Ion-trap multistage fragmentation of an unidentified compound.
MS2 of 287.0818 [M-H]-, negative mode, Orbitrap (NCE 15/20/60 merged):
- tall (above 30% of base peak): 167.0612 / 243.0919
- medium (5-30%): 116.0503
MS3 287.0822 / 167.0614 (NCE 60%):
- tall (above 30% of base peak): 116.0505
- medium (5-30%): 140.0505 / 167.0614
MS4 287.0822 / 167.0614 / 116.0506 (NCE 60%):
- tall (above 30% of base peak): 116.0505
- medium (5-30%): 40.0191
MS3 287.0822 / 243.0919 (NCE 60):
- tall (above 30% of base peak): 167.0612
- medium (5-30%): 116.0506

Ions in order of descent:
C18H11N2O2-, minus C7H4O2 gives C11H7N2-, minus C3HN gives C8H6N-
C18H11N2O2-, minus CO2 gives C17H11N2-
1. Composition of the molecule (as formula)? C18H12N2O2
2. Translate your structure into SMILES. N#CC(=Cc1cn(-c2ccccc2)c2ccccc12)C(=O)O
